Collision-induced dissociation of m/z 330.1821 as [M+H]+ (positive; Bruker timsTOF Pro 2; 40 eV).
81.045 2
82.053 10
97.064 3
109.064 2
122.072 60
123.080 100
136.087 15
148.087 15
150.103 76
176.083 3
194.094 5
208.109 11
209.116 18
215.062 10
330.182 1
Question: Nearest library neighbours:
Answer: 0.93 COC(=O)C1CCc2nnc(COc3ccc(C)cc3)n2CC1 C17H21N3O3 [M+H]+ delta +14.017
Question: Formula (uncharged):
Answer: C18H23N3O3
Question: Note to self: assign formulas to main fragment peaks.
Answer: 208.109 C10H14N3O2+, 194.094 C9H12N3O2+, 176.083 C9H10N3O+, 150.103 C8H12N3+, 148.087 C8H10N3+, 136.087 C7H10N3+, 123.080 C8H11O+, 122.072 C6H8N3+
Question: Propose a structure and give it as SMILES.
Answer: C1(C(=O)OC)CCc2nnc(COc3cc(C)ccc3C)n2CC1
Question: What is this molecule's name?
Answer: methyl 3-[(2,5-dimethylphenoxy)methyl]-5H,6H,7H,8H,9H-[1,2,4]triazolo[4,3-a]azepine-7-carboxylate
